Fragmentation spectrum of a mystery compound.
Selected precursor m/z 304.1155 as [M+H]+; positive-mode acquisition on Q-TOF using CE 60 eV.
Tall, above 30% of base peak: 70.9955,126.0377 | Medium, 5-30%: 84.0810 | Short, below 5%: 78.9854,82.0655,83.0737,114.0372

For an [M+H]+ ion, the uncharged species has mass 304.1155 - 1.0073 = 303.1082 Da.
Only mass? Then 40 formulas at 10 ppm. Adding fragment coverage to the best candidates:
C12H21N3O2S2 +2.3 ppm, 100%
C8H17F3N5O2P +3.4 ppm, 100%
C14H19F2NO2S -7.4 ppm, 100%
Coverage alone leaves C12H21N3O2S2 and C8H17F3N5O2P tied. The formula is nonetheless C12H21N3O2S2 (+2.3 ppm, RDBE 4).
Annotated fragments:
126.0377 C6H8NS+, loss of C6H14N2O2S
84.0810 C5H10N+, loss of C7H12N2O2S2; tetrahydropyridinium (piperidine type)
82.0655 C5H8N+, loss of C7H14N2O2S2
Which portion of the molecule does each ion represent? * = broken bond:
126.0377 *Cc1csc(CC)n1
84.0810 *C1CCN(*)CC1
82.0655 *C1CCN(*)CC1
Top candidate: N-[(2-ethyl-1,3-thiazol-4-yl)methyl]-1-methanesulfonylpiperidin-4-amine, C12H21N3O2S2, SMILES c1(CNC2CCN(S(C)(=O)=O)CC2)csc(CC)n1
